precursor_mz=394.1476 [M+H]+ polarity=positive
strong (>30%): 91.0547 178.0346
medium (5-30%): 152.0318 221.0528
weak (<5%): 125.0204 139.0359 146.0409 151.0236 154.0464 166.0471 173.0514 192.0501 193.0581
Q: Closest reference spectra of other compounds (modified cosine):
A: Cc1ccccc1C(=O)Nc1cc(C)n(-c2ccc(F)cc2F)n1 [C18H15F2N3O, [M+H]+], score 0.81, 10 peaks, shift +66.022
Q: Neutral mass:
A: 393.1401
Q: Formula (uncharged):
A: C21H17F2N5O
Q: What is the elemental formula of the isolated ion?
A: C21H18F2N5O+
Q: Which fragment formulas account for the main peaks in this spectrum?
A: 221.0528 C11H7F2N2O+, 178.0346 C9H4F2N2+, 91.0547 C7H7+
Q: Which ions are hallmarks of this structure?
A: 91.0547 = benzyl/tropylium
Q: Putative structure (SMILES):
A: O=C(Nc1cnn(Cc2ccccc2)c1)c1cc(C)n(-c2ccc(F)cc2F)n1
Q: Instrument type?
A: Bruker timsTOF Pro 2
Q: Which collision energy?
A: 60 eV
Q: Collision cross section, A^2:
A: 203.8
